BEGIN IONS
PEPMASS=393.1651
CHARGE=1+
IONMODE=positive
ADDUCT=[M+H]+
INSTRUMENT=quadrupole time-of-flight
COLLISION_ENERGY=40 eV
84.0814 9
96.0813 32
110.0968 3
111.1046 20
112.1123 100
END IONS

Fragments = 112.1123 C7H14N+; 111.1046 C7H13N+; 110.0968 C7H12N+; 96.0813 C6H10N+; 84.0814 C5H10N+
Formula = C20H25FN2O3S
Rdbe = 9
Smiles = CCN1CCC(N(c2ccccc2)S(=O)(=O)c2ccc(OC)c(F)c2)CC1
